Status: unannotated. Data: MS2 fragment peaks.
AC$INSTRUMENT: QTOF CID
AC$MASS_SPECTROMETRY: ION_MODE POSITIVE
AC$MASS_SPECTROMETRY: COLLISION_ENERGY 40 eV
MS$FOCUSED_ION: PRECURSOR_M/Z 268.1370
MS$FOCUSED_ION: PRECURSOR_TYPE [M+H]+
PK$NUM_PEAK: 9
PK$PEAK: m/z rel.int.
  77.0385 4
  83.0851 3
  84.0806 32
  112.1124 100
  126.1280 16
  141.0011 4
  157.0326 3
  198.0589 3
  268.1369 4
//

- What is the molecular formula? C14H21NO2S
- Top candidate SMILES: CC1CCCCN1CCS(=O)(=O)c1ccccc1
